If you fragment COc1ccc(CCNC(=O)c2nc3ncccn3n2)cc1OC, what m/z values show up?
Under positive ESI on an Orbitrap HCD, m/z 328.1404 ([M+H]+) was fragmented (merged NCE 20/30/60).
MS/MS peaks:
Large: 165.0909 [C10H13O2+] 328.1388 [C16H18N5O3+] | Medium: 79.0538 [C6H7+] 96.0803 103.0538 [C8H7+] 105.0694 [C8H9+] 133.0644 [C9H9O+] 134.0721 135.0435 [C8H7O2+] 150.0672 165.0453 219.0932 | Small: 119.0488 [C8H7O+] 121.0641 [C8H9O+] 135.0799 [C9H11O+]
